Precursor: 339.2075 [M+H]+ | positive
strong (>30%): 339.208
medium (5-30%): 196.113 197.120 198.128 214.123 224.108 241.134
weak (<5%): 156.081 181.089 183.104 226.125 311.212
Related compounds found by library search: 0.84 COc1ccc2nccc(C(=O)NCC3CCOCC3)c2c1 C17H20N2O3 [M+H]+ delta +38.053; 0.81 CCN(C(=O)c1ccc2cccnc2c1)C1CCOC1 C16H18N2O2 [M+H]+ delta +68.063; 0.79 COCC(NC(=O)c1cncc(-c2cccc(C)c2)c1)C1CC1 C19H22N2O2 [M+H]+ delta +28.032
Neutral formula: C21H26N2O2
Note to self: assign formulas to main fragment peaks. 241.134 C15H17N2O+, 224.108 C15H14NO+, 198.128 C14H16N+, 197.120 C14H15N+, 196.113 C14H14N+, 181.089 C13H11N+
SMILES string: C1CC1c1cc(C(=O)NCC2CCOCC2)c2cc(C)cc(C)c2n1
Which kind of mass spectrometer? Bruker timsTOF Pro 2
Collision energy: 40 eV
CCS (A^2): 191.9
